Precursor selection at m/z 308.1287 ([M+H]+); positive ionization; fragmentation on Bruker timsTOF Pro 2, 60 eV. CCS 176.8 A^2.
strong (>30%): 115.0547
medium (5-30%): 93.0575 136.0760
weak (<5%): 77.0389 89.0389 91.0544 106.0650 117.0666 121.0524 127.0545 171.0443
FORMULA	C19H17NO3
SMILES	COc1ccc(NC(=O)c2ccc(-c3ccccc3)o2)c(C)c1
NAME	N-(4-methoxy-2-methylphenyl)-5-phenylfuran-2-carboxamide
